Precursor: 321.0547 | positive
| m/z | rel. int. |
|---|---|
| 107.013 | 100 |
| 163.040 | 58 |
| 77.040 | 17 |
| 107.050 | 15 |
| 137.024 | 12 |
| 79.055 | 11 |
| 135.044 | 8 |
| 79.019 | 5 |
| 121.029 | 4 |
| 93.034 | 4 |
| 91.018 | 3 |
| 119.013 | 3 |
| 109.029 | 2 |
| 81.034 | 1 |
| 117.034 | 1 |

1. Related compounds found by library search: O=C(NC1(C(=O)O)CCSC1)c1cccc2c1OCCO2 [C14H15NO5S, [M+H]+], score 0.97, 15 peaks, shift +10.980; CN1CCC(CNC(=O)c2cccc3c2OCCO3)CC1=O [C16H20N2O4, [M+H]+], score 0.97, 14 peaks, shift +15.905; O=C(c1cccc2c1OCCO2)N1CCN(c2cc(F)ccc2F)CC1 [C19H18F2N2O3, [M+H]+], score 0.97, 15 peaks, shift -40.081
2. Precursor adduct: [M+H]+
3. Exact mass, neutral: 320.0467
4. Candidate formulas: C14H12N2O5S (+2.3 ppm), C16H14Cl2N2O (-2.8 ppm), C9H13ClN6O3S (+5.0 ppm); 93 CHNOPSFCl formulas within 10 ppm
5. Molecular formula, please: C14H12N2O5S
6. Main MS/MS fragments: 163.040 C9H7O3+; 107.013 C6H3O2+; 77.040 C6H5+
7. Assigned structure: O=C(O)c1csc(CNC(=O)c2cccc3c2OCCO3)n1
8. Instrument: Bruker timsTOF Pro 2
9. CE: 60 eV
10. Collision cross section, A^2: 171.1
